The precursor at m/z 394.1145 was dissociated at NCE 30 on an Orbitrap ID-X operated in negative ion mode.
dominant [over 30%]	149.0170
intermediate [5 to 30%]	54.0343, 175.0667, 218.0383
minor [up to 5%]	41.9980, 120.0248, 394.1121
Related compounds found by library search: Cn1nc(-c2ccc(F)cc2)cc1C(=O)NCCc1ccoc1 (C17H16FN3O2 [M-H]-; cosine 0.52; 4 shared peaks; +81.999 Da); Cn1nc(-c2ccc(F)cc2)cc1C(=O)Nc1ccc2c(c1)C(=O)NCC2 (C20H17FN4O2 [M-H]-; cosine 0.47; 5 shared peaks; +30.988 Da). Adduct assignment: [M-H]-. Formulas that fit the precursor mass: C20H18FN5OS (+0.4 ppm), C12H27Cl2N3O7 (-2.1 ppm), C17H16F3N5O3 (+3.2 ppm), C19H23ClFN3OS (-4.2 ppm); 71 CHNOPSFCl formulas within 5 ppm. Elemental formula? C20H18FN5OS. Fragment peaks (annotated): 218.0383 C10H8N3OS-; 54.0343 C3H4N-. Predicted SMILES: Cn1nc(-c2ccc(F)cc2)cc1C(=O)NCCn1ccc(-c2ccsc2)n1.
